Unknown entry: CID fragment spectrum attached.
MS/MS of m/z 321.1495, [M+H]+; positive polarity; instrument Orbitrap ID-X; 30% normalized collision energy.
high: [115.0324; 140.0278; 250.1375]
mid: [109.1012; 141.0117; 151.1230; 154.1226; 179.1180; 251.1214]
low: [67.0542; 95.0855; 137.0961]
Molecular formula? C14H20N6OS
Give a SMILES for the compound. Cc1cnc(NC(=O)CC2(Cn3cnnn3)CCCCC2)s1
